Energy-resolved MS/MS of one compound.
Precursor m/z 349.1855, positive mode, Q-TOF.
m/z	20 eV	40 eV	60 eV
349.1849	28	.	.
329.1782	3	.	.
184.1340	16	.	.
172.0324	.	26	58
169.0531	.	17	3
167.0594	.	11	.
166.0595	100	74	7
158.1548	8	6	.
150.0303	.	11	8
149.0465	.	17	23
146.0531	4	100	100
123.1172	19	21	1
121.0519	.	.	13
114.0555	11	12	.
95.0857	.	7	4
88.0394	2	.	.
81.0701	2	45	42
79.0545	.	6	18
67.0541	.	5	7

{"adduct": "[M+H]+", "fragments": "184.1340 C10H18NO2+; 166.0595 C5H7F3N3+; 123.1172 C9H15+; 114.0555 C5H8NO2+; 81.0701 C6H9+; 79.0545 C6H7+", "formula": "C15H23F3N4O2", "smiles": "Cn1cc(NC(=O)NCCC2CCC(C)(C)CO2)c(C(F)(F)F)n1"}
